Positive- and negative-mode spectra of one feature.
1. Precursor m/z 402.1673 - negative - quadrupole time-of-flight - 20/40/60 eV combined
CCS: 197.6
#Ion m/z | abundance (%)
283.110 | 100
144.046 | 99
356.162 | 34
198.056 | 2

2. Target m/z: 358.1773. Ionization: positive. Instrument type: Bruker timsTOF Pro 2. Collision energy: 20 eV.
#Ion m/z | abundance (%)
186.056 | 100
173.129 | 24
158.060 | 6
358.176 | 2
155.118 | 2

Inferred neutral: 357.1691 from 402.1673 as [M+HCOO]-, 357.1700 from 358.1773 as [M+H]+
Formula: C19H23N3O4
Fragments: from the [M+HCOO]- precursor, 356.162 C19H22N3O4-; 283.110 C16H15N2O3-; 144.046 C9H6NO-
Smiles: CNC(=O)CC1(O)CCCN(C(=O)Cn2ccc3ccccc3c2=O)C1
